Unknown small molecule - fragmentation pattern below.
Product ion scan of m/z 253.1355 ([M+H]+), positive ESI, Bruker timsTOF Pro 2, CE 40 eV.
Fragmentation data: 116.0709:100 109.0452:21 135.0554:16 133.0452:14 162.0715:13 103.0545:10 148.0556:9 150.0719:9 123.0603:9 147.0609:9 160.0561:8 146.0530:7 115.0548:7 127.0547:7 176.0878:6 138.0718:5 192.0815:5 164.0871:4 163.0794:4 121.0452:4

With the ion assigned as [M+H]+, the free molecule has mass 253.1355 - 1.0073 = 252.1282.
Only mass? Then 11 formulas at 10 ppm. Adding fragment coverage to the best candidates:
C10H18F2N2O3 -1.3 ppm, 37%
C13H17FN2O2 +3.2 ppm, 93%
C13H20N2OS -5.6 ppm, 12%
C16H16N2O +7.8 ppm, 16%
C6H14F2N8O +9.4 ppm, 63%
Formula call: C13H17FN2O2 | +3.2 ppm | RDBE 6
Fragment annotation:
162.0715 C10H9FN+, loss of C3H9NO2
150.0719 C9H9FN+, loss of C4H9NO2
148.0556 C9H7FN+, loss of C4H11NO2
147.0609 C10H8F+, loss of C3H10N2O2
133.0452 C9H6F+, loss of C4H12N2O2
123.0603 C8H8F+, loss of C5H10N2O2
116.0709 C5H10NO2+, loss of C8H8FN
109.0452 C7H6F+, loss of C6H12N2O2; fluorobenzyl
103.0545 C8H7+, loss of C5H11FN2O2
Fragment-to-structure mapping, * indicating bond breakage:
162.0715 *CCNC(C*)c1cccc(F)c1
123.0603 *CC(*)c1cccc(F)c1
109.0452 *C(*)c1cccc(F)c1
Answer: C13H17FN2O2, COCC(=O)N1CCNC(c2cccc(F)c2)C1
